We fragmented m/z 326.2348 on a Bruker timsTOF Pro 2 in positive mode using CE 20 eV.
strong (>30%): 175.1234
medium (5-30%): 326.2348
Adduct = [M+H]+
Candidate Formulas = C19H27N5 (+2.7 ppm), C18H32ClN3 (-2.9 ppm), C15H32FNO5 (+3.3 ppm), C16H31N5S (-7.7 ppm); 13 CHNOPSFCl formulas within 10 ppm
Formula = C19H27N5
Fragments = 175.1234 C11H15N2+
Smiles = c1(CNc2ccnc(C(C)(C)C)n2)ccc(C)nc1N1CCCC1
Name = 2-tert-butyl-N-{[6-methyl-2-(pyrrolidin-1-yl)pyridin-3-yl]methyl}pyrimidin-4-amine
